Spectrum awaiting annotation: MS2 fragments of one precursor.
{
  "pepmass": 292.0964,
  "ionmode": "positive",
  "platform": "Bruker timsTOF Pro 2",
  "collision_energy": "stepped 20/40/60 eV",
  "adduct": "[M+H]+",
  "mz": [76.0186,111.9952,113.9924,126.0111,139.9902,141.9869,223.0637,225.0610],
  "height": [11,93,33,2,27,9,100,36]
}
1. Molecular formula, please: C13H14ClN5O
2. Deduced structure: O=C(c1ccc(Cl)cn1)N1CCCC1Cn1ccnn1
